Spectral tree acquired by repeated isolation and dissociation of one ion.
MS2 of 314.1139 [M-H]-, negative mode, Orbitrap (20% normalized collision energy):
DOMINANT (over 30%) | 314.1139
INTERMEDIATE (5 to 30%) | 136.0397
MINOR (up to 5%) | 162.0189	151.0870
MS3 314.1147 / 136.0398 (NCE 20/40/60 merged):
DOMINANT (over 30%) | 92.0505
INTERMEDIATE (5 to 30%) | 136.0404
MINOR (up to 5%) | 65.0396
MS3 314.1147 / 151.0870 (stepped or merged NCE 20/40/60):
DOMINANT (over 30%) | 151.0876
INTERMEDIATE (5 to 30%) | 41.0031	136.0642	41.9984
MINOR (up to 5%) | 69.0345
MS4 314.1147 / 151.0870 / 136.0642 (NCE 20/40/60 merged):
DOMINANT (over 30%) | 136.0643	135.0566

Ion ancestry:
C16H16N3O4-, minus C9H10N2O2 gives C7H6NO2-
C16H16N3O4-, minus C8H5NO3 gives C8H11N2O-, minus CH3 gives C7H8N2O-
1. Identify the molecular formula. C16H17N3O4
2. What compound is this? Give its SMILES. CCc1n[nH]c(=O)c(C(=O)Nc2ccc(C(=O)O)cc2)c1CC
